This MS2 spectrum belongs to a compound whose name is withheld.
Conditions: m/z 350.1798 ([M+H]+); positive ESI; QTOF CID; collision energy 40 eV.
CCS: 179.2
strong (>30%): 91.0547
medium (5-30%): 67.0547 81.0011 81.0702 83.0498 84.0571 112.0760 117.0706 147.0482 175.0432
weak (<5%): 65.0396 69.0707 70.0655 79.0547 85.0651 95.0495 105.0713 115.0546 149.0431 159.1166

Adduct [M+H]+ -> M = 350.1798 - 1.0073 = 349.1725 Da
Accurate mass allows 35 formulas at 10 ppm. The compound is C19H27NO3S (+3.9 ppm, 7 rings plus double bonds).
Breaking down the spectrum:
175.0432 C7H11O3S+, loss of C12H17N
147.0482 C6H11O2S+, loss of C13H17NO
117.0706 C9H9+, loss of C10H19NO3S
112.0760 C6H10NO+, loss of C13H18O2S
91.0547 C7H7+, loss of C12H21NO3S; benzyl/tropylium
83.0498 C5H7O+, loss of C14H21NO2S
81.0702 C6H9+, loss of C13H19NO3S
81.0011 CH5O2S+, loss of C18H23NO
67.0547 C5H7+, loss of C14H21NO3S
Each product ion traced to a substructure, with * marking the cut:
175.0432 *C(=O)CC1(CS(C)(=O)=O)CC1
147.0482 *CC1(CS(C)(=O)=O)CC1
91.0547 *Cc1ccccc1
83.0498 *C(=O)CC1(*)CC1
Pretty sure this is O=S(C)(=O)CC1(CC(=O)NCC2(Cc3ccccc3)CCC2)CC1 - formula checks out as C19H27NO3S.
